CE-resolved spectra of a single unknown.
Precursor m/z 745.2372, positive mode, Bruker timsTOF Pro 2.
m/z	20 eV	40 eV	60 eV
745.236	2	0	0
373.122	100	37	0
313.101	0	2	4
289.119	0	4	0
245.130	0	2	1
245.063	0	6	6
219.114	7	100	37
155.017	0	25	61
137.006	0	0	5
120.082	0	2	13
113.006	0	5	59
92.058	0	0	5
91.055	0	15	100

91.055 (C7H7+) becomes the base peak at high energy, while 373.122 (C19H21N2O4S+) holds that role at low energy.
1. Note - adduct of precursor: [2M+H]+
2. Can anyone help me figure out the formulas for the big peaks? 373.122 C19H21N2O4S+; 219.114 C12H15N2O2+; 155.017 C7H7O2S+; 120.082 C8H10N+; 91.055 C7H7+
3. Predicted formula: C19H20N2O4S
4. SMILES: O=C(O)CC(NC(=O)C1CC(=O)N(Cc2ccccc2)C1)c1cccs1
